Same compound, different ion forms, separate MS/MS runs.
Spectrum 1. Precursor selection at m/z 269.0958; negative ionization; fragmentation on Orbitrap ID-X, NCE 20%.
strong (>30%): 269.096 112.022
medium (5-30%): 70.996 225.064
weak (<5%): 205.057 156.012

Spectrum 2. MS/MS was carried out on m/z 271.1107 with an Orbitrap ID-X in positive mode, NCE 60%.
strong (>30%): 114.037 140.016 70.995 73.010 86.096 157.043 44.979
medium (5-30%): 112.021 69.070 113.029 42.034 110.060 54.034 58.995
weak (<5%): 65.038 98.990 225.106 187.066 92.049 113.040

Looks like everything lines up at 270.1031 from 269.0958 as [M-H]-; 270.1034 from 271.1107 as [M+H]+ neutral.
Question: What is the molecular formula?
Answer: C12H18N2O3S
Question: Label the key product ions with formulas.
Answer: from the [M+H]+ precursor, 157.043 C6H9N2OS+; 140.016 C6H6NOS+; 114.037 C5H8NS+; 112.021 C5H6NS+; 86.096 C5H12N+
Question: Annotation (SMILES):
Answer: Cc1nc(C)c(C(=O)NC(C)(C(=O)O)C(C)C)s1
